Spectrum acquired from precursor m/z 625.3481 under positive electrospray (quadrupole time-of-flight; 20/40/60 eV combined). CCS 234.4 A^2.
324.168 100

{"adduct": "[2M+Na]+", "neutral_mass": "301.1790", "formula": "C17H23N3O2"}
